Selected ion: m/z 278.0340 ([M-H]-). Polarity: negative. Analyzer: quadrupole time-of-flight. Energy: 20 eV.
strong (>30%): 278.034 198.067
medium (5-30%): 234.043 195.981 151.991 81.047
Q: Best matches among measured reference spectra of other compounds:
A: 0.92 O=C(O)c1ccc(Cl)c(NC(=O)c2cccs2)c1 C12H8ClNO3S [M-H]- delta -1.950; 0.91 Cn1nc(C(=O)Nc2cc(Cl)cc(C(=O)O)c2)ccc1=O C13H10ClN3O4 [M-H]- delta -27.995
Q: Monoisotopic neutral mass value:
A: 279.0411
Q: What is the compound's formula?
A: C12H10ClN3O3
Q: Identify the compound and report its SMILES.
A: N(C(=O)c1ccnn1C)c1cc(Cl)cc(C(=O)O)c1
